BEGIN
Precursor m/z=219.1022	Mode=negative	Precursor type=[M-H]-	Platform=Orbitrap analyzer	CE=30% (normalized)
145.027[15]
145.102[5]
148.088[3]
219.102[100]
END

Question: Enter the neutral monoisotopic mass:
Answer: 220.1099
Question: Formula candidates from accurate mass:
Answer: C13H16O3 (-2.1 ppm), C7H17N4O2P (+2.6 ppm), C6H13FN6O2 (+4.9 ppm); 5 CHNOPSFCl formulas within 5 ppm
Question: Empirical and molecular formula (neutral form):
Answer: C13H16O3
Question: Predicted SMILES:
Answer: C1(Cc2ccccc2)(C(=O)O)CCOCC1
Question: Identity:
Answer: 4-benzyloxane-4-carboxylic acid
